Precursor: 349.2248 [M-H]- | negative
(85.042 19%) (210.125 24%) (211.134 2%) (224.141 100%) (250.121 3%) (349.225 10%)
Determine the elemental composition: C18H30N4O3
Which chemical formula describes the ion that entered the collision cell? C18H29N4O3-
Main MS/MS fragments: 250.121 C12H16N3O3-, 224.141 C11H18N3O2-, 210.125 C10H16N3O2-, 85.042 C3H5N2O-
IHD? 6
Connectivity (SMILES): CCC(CC)c1cc(C(=O)NCCNC(=O)NC2CCCCC2)on1
Name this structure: N-{2-[(cyclohexylcarbamoyl)amino]ethyl}-3-(pentan-3-yl)-1,2-oxazole-5-carboxamide
Instrument: Bruker timsTOF Pro 2
Energy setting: 20 eV
Collision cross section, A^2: 194.1
